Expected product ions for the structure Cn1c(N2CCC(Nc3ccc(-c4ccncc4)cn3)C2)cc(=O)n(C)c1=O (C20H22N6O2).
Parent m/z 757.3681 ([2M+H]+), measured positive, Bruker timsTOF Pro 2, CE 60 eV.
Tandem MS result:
(123.0941 30)  (224.1184 236)[C14H14N3+]  (239.1296 51)[C14H15N4+]  (241.1453 24)[C14H17N4+]  (379.1890 999)[C20H23N6O2+]
